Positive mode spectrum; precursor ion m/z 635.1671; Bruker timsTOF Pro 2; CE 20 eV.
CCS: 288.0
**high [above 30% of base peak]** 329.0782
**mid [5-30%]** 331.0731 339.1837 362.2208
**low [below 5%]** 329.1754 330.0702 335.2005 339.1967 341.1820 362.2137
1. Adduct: [2M+Na]+
2. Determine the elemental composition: C14H15ClN4O2
3. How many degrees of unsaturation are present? 9
